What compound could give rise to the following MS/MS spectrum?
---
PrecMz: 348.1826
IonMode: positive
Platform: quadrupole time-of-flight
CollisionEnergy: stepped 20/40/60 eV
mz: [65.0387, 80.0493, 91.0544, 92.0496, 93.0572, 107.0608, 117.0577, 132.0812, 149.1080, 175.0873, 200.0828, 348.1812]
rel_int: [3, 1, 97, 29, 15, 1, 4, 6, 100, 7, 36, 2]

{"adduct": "[M+H]+", "formula": "C20H21N5O", "smiles": "c1cccc(CN(C(=O)Nc2ccn(Cc3ccccc3)n2)C2CC2)n1"}
